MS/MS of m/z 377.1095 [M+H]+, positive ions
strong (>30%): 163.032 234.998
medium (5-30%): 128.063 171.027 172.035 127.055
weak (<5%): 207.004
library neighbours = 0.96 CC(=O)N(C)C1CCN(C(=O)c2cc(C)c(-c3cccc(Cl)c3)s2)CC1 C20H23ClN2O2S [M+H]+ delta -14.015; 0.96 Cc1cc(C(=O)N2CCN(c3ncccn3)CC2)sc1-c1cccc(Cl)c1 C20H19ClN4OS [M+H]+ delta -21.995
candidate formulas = C19H21ClN2O2S (+2.7 ppm), C11H26Cl2N6S2 (-4.0 ppm), C10H18ClN10O2P (-4.8 ppm), C18H10F2N8 (+6.8 ppm), C10H20F3N6O2PS (-9.6 ppm); 143 CHNOPSFCl formulas within 10 ppm
formula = C19H21ClN2O2S
precursor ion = C19H22ClN2O2S+
fragments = 234.998 C12H8ClOS+, 172.035 C11H8S+, 171.027 C11H7S+
smiles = CC(=O)NC1CCN(C(=O)c2cc(C)c(-c3cccc(Cl)c3)s2)CC1
instrument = Bruker timsTOF Pro 2
collision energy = 60 eV
ccs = 195.8
